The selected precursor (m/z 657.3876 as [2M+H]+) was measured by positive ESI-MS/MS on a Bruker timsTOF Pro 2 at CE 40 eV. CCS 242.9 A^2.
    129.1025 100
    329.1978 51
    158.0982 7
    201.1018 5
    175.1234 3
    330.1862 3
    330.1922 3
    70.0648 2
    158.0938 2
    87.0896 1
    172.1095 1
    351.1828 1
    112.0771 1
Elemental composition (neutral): C18H24N4O2
Peak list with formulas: 329.1978 C18H25N4O2+; 201.1018 C12H13N2O+; 175.1234 C11H15N2+; 158.0982 C11H12N+; 129.1025 C6H13N2O+
Top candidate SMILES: CC(=O)N1CCC(NC(=O)NCCc2c[nH]c3cc(C)ccc23)C1
